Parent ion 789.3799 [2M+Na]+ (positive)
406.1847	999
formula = C20H25N5O3
precursor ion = C40H50N10NaO6+
instrument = Bruker timsTOF Pro 2
collision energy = 20/40/60 eV combined
ccs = 265.1
